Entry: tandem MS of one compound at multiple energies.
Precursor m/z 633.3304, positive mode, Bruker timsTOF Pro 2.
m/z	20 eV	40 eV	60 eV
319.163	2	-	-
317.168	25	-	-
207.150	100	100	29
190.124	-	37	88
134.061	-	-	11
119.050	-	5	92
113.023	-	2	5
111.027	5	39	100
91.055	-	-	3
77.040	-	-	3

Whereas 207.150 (C12H19N2O+) is the most intense fragment under gentle conditions, 111.027 (C6H7S+) prevails under harsh ones.
Q: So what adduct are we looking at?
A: [2M+H]+
Q: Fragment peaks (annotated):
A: 317.168 C18H25N2OS+; 207.150 C12H19N2O+; 190.124 C12H16NO+; 134.061 C8H8NO+; 119.050 C8H7O+; 111.027 C6H7S+
Q: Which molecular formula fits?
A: C18H24N2OS
Q: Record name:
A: N-(butan-2-yl)-3-({[1-(thiophen-2-yl)ethyl]amino}methyl)benzamide
Q: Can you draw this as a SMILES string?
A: c1(C(=O)NC(C)CC)cccc(CNC(C)c2cccs2)c1
